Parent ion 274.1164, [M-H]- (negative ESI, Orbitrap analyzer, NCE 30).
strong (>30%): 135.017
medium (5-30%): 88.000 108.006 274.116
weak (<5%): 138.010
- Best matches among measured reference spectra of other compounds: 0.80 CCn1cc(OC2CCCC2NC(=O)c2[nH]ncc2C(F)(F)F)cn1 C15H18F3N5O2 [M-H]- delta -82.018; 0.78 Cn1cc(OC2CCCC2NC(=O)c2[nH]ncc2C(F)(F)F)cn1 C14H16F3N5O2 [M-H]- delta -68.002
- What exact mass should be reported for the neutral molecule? 275.1245
- What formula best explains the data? C12H16F3N3O
- What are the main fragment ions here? 138.010 C5HFN3O-; 135.017 C4H2F3N2-
- Proposed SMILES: CC(C)C1CC(NC(=O)c2[nH]ncc2C(F)(F)F)C1
